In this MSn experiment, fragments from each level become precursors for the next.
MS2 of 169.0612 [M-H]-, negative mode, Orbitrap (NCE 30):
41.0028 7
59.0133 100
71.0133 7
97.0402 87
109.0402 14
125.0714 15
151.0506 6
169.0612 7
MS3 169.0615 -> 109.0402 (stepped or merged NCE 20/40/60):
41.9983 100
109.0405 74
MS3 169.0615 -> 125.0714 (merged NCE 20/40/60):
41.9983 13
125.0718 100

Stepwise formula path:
C7H9N2O3- -(C2H4O2)-> C5H5N2O-
C7H9N2O3- -(CO2)-> C6H9N2O-
formula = C7H10N2O3
smiles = CC1=NNC(=O)C1CCC(=O)O
